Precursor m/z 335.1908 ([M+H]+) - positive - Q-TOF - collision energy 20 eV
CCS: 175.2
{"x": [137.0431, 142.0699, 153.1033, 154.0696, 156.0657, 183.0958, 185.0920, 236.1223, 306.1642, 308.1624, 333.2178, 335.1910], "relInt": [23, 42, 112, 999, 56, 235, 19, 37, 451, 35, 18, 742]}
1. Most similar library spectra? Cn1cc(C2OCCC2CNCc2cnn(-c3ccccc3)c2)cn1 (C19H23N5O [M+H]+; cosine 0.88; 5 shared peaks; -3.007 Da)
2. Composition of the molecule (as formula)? C17H26N4OS
3. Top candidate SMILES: Cn1nccc1C1OCCC1CNCc1cnc(C(C)(C)C)s1
